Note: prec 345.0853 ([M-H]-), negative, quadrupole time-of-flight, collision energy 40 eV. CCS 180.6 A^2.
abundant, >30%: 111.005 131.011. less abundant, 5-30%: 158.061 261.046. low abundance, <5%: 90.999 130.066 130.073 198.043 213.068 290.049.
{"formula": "C18H13F3N2O2", "fragments": "158.061 C10H8NO-; 131.011 C6H2F3-; 111.005 C6HF2-", "rdbe": "12", "smiles": "c1(F)c(F)ccc(C(=O)NCc2cc3ccccc3n(C)c2=O)c1F"}
